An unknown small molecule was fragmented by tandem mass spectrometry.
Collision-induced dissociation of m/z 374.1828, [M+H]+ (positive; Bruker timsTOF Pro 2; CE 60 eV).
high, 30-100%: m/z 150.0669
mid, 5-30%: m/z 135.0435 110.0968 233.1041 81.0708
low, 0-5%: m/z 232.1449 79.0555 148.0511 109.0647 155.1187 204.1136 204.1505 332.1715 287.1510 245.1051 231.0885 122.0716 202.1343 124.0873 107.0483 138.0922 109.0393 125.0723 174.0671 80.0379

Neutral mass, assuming [M+H]+: 374.1828 - 1.0073 = 373.1755 Da.
At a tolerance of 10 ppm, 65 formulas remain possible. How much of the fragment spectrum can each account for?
C18H23N5O4 +1.4 ppm, 100%
C15H24FN5O5 -1.7 ppm, 100%
C16H28N3O5P -3.0 ppm, 100%
C12H24N9O3P +4.2 ppm, 100%
Result: C18H23N5O4 (+1.4 ppm, RDBE 10). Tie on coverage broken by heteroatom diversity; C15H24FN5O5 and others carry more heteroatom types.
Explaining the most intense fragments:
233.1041 C11H13N4O2+, loss of C7H11NO2
232.1449 C13H18N3O+, loss of C5H6N2O3
150.0669 C7H8N3O+, loss of C11H16N2O3
135.0435 C8H7O2+, loss of C10H17N5O2
110.0968 C7H12N+, loss of C11H12N4O4
81.0708 C6H9+, loss of C12H15N5O4
79.0555 C6H7+, loss of C12H17N5O4
Give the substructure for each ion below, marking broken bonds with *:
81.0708 *C1(*)CCCCC1
79.0555 *C1(*)CCCCC1
Compound: CC(=O)N(C)c1ccc(NC(=O)N2CC(=O)NC(=O)C23CCCCC3)cn1; Formula: C18H23N5O4
